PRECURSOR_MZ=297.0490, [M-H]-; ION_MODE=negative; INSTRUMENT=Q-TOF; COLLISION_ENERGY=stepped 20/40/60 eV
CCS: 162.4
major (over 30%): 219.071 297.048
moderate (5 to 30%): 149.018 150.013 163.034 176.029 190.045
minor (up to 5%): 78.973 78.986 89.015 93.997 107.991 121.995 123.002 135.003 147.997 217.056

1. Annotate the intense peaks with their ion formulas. 219.071 C10H11N4S-; 217.056 C10H9N4S-; 190.045 C9H8N3S-; 176.029 C8H6N3S-; 163.034 C8H7N2S-; 150.013 C6H4N3S-; 149.018 C7H5N2S-; 78.986 CH3O2S-
2. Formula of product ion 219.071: C10H11N4S-
3. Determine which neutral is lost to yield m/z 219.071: CH2O2S
4. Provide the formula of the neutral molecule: C11H14N4O2S2
5. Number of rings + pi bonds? 7
6. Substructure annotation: aniline nitrogen; sulfonamide; pyrrolidine; thiophene; pyrimidine
7. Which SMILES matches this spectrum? CS(=O)(=O)N1CCC(Nc2ncnc3sccc23)C1
